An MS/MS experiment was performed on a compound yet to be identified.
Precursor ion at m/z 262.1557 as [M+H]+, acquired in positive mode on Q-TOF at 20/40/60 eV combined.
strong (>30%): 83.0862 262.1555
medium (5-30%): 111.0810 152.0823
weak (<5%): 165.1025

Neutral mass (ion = [M+H]+): 262.1557 - 1.0073 = 261.1484 Da.
Tolerance 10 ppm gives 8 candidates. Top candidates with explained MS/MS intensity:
C7H19N9S 0.0 ppm, 100%
C14H19N3O2 +2.7 ppm, 100%
C12H24NO3P -3.7 ppm, 100%
C9H20ClN7 +5.9 ppm, 100%
No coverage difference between C14H19N3O2 and C7H19N9S was observed; formula = C14H19N3O2 (+2.7 ppm, RDBE 7).
Top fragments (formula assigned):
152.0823 C7H10N3O+, loss of C7H10O
83.0862 C6H11+, loss of C8H9N3O2
Portions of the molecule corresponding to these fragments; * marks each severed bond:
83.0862 *C1CCCCC1
Formula C14H19N3O2 - structure CCCc1nc(-c2noc(C3CCCCC3)n2)co1.
